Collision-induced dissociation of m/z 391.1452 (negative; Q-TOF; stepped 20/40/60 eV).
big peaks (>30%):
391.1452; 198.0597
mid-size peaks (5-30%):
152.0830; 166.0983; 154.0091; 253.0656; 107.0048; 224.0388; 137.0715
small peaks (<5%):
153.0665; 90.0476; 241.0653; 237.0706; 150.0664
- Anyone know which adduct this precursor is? [M-H]-
- What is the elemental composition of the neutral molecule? C18H24N4O4S
- Resolved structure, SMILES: C(C)NS(=O)(=O)c1ccc(CC(=O)N2CCCC(c3nc(C)no3)C2)cc1
- Which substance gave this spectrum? N-ethyl-4-{2-[3-(3-methyl-1,2,4-oxadiazol-5-yl)piperidin-1-yl]-2-oxoethyl}benzene-1-sulfonamide
